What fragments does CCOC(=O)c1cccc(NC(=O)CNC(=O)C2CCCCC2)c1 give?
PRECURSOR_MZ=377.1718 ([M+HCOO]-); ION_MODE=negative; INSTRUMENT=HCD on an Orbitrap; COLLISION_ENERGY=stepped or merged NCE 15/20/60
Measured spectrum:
<peaks>
[331.1656, 999]
[221.0922, 220]
[166.0865, 128]
[164.0707, 514]
[135.0318, 190]
[91.0421, 59]
</peaks>
